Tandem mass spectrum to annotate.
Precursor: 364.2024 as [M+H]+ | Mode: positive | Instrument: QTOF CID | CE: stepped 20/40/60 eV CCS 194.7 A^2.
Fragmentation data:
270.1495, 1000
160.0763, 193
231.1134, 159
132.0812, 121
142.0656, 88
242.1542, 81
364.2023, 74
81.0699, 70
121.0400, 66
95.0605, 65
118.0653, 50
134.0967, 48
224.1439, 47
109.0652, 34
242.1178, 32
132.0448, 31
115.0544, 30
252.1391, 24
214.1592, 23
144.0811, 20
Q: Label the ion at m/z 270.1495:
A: C17H20NO2+
Q: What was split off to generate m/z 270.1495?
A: C5H6N2
Q: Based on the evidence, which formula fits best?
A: C22H25N3O2
Q: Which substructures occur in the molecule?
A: amide, benzene ring, pyridine
Q: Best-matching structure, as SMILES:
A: CC1Cc2ccccc2N1C(=O)C1CCCCC1C(=O)Nc1ccncc1
